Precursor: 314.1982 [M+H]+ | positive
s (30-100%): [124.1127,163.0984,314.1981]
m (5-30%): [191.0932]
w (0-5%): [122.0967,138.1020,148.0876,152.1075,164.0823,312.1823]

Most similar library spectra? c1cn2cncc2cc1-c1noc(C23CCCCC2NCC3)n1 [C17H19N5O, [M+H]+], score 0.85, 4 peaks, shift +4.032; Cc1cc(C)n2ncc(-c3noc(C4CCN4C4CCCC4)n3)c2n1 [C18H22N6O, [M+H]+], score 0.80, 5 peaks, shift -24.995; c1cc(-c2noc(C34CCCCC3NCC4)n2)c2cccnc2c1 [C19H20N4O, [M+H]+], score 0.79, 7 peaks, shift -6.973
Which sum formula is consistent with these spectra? C17H23N5O
Q: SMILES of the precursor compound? CN(C)c1ccc(-c2noc(C34CCCCC3NCC4)n2)nc1
MS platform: Bruker timsTOF Pro 2
Energy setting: 20 eV
Collision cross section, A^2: 182.4
